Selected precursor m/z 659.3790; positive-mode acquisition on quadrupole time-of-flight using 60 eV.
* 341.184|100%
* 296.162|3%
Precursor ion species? [2M+Na]+. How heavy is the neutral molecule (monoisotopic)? 318.1943. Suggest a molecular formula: C18H26N2O3. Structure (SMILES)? C(Cc1ccccc1)(NC(=O)COC1CCCC(C)C1)C(N)=O.
